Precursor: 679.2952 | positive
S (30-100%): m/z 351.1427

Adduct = [2M+Na]+
Formula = C17H20N4O3
Fragments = 351.1427 C17H20N4NaO3+
Instrument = Bruker timsTOF Pro 2
Collision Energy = stepped 20/40/60 eV
Ccs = 248.7
